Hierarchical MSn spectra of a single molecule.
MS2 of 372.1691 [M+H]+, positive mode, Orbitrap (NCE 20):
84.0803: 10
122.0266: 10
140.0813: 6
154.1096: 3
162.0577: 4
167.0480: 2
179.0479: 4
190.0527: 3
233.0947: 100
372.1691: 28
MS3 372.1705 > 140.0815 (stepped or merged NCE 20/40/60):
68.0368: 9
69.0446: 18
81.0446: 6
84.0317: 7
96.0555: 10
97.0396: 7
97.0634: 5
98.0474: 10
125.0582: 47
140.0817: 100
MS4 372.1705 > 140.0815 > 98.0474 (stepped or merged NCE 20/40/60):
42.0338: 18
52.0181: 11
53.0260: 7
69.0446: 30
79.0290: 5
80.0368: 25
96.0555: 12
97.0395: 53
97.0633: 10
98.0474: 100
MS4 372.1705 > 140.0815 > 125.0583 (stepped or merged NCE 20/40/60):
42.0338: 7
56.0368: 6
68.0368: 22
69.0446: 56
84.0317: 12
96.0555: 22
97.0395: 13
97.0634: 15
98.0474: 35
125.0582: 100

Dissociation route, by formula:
C15H26N5O4S+ -(C9H16N2O3S)-> C6H10N3O+ -(C2H4N)-> C4H6N2O+
C15H26N5O4S+ -(C9H16N2O3S)-> C6H10N3O+ -(CH3)-> C5H7N3O+
formula: C15H25N5O4S
smiles: CN(C)c1nccnc1OC1CCCN(C(=O)CN(C)S(C)(=O)=O)C1
